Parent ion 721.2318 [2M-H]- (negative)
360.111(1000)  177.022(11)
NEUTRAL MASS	361.1193
FORMULA	C18H20ClN3O3
PRECURSOR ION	C36H39Cl2N6O6-
INSTRUMENT	Bruker timsTOF Pro 2
COLLISION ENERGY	40 eV
CCS	252.5
